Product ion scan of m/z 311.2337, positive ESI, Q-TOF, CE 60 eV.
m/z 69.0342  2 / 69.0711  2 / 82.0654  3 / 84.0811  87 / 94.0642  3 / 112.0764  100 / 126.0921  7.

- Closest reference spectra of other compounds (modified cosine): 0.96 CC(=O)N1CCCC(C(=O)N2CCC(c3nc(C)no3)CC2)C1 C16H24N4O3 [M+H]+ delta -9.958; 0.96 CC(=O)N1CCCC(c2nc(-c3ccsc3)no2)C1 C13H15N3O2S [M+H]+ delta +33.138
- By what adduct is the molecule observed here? [M+H]+
- Formulas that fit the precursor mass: C14H31FN2O4 (-1.2 ppm), C17H30N2O3 (+2.5 ppm), C17H33ClF2 (+8.2 ppm); 11 CHNOPSFCl formulas within 10 ppm
- Which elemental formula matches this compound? C17H30N2O3
- formula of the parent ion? C17H31N2O3+
- Identify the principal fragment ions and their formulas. 126.0921 C7H12NO+; 112.0764 C6H10NO+; 84.0811 C5H10N+
- In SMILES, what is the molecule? CC(=O)N1CCCC(C(=O)N2CCC(OCC(C)C)CC2)C1
